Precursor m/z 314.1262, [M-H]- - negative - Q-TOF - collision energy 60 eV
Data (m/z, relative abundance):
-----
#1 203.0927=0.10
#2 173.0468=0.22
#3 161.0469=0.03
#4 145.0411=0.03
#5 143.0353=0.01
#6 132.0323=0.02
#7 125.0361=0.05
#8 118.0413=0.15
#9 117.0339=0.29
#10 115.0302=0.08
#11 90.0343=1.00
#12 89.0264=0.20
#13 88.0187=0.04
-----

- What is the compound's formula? C15H17N5O3
- In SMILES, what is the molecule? CCCN(C(=O)c1ccc2[nH]nnc2c1)C1CC(=O)N(C)C1=O
